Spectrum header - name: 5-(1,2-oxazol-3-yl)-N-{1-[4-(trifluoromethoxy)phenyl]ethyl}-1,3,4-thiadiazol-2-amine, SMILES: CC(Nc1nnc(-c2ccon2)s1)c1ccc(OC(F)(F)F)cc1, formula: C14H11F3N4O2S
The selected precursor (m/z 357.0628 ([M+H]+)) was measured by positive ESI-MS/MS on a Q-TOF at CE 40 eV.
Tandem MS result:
Minor: [149.041 75.001 171.016]
Intermediate: [123.061 77.039 [C6H5+]]
Dominant: [189.053 [C9H8F3O+] 103.055 [C8H7+] 169.019]
CCS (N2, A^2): 176.9
